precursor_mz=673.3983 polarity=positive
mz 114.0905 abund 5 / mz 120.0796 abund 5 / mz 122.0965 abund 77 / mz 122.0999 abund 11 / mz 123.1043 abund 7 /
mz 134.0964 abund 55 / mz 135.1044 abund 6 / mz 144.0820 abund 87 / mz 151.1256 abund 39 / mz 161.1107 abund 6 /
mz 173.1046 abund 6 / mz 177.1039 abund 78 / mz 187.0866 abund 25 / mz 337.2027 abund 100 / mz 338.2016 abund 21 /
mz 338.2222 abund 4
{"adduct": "[2M+H]+", "formula": "C20H24N4O", "fragments": "337.2027 C20H25N4O+; 177.1039 C10H13N2O+; 144.0820 C10H10N+", "smiles": "CC(C)(CNC(=O)NCCc1cccc2[nH]ccc12)c1ccncc1", "instrument": "Bruker timsTOF Pro 2", "collision_energy": "60 eV", "ccs": "250.7"}
